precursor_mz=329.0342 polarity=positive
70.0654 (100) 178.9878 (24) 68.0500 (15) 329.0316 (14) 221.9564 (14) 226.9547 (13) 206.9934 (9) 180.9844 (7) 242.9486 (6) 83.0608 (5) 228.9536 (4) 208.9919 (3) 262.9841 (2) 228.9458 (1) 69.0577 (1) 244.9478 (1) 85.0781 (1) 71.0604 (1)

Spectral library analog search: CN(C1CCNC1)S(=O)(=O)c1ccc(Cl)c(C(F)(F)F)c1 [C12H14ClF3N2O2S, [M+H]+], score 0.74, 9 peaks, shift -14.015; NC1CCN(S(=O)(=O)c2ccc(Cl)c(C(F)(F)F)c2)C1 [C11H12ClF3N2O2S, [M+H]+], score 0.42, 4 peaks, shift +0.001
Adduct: [M+H]+
Which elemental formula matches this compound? C11H12ClF3N2O2S
Diagnostic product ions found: 70.0654 = pyrrolinium (proline/pyrrolidine immonium)
Best-matching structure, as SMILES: O=S(=O)(NC1CCNC1)c1ccc(Cl)c(C(F)(F)F)c1
Instrument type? Bruker timsTOF Pro 2
Which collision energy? 40 eV
Collision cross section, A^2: 170.7
